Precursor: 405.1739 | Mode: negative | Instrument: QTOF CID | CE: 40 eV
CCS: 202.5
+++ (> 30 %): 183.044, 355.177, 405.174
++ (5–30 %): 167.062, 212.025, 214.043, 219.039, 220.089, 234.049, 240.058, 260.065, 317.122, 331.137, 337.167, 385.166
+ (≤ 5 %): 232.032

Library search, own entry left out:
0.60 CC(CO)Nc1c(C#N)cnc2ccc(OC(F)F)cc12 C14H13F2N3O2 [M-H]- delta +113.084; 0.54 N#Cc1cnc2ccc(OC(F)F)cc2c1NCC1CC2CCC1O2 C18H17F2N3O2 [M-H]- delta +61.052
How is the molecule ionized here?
[M-H]-
Which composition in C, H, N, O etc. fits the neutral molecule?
C20H24F2N4O3
Major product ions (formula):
355.177 C19H23N4O3-; 317.122 C16H15F2N4O-; 234.049 C11H6F2N3O-
Translate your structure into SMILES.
COCC(O)CN1CCC(Nc2c(C#N)cnc3ccc(OC(F)F)cc23)CC1
